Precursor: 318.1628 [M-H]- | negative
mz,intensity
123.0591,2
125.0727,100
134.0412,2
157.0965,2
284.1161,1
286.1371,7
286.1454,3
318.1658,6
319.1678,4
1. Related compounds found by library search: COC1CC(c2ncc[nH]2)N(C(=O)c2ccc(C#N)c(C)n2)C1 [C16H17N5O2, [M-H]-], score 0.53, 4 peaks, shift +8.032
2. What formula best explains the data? C17H22FN3O2
3. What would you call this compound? (2S,4S)-N-[2-(5-fluoro-1H-indol-3-yl)ethyl]-4-methoxy-1-methylpyrrolidine-2-carboxamide
4. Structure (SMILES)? COC1CC(C(=O)NCCc2c[nH]c3ccc(F)cc23)N(C)C1
5. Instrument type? Bruker timsTOF Pro 2
6. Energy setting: 40 eV
7. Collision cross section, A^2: 170.6
